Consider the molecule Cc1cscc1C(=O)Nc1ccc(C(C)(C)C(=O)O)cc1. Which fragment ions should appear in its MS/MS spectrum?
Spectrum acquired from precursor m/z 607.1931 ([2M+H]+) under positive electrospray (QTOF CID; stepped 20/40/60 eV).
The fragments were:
125.006 9 C6H5OS+
206.081 3 C11H12NO3+
304.101 100 C16H18NO3S+
CCS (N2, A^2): 230.7
